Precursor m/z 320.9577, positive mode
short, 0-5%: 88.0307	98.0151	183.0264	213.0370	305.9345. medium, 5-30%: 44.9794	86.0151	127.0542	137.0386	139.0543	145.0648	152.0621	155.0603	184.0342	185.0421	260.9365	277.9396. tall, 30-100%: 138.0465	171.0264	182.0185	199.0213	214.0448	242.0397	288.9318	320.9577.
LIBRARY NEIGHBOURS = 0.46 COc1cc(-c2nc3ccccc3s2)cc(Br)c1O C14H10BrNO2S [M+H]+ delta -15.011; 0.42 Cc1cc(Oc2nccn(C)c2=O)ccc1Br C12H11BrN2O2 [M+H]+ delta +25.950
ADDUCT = [M+H]+
FORMULA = C14H9BrO2S
NEUTRAL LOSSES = CH4O (methanol) to 288.9318, Br (a bromine radical) to 242.0397
NAME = 2-Bromo-10-methoxy-1-thiabenzo[f]azulen-4-one
SMILES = COc1cc2ccccc2c(=O)c2cc(Br)sc12
INSTRUMENT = Orbitrap ID-X, MSn scans merged into one pseudo-MS2
COLLISION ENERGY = merged NCE 20/40/45/60
